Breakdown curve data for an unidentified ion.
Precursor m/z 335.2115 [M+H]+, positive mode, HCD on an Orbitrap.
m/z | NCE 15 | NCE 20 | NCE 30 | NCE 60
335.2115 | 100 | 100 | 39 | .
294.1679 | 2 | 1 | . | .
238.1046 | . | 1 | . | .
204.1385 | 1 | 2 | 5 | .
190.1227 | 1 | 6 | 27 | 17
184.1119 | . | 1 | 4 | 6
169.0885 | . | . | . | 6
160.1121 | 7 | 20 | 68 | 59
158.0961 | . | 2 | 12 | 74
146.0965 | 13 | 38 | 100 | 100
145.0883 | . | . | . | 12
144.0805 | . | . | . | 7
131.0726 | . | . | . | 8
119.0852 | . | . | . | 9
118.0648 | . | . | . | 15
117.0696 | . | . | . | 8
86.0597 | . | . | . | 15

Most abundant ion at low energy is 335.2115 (C22H27N2O+); at high energy it is 146.0965 (C10H12N+).
{"formula": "C22H26N2O", "smiles": "Cc1c(C)n(CC(O)CN2CCc3ccccc3C2)c2ccccc12"}
